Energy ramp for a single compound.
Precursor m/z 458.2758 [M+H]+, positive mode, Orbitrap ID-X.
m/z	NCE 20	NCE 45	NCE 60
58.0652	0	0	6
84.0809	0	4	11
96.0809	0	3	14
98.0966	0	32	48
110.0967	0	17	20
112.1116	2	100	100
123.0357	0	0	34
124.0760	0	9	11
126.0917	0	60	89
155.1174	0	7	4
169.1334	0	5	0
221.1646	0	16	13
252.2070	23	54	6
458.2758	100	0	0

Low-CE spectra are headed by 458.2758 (C24H36N5O4+); high-CE spectra are headed by 112.1116 (C7H14N+).
Determine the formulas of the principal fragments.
252.2070 C14H26N3O+; 221.1646 C13H21N2O+; 126.0917 C7H12NO+; 124.0760 C7H10NO+; 112.1116 C7H14N+; 110.0967 C7H12N+; 98.0966 C6H12N+; 96.0809 C6H10N+
So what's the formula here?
C24H35N5O4
Structure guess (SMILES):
CCN1CCCC1CNC(=O)C1CCN(Cc2nc(-c3ccc(OC)c(OC)c3)no2)CC1
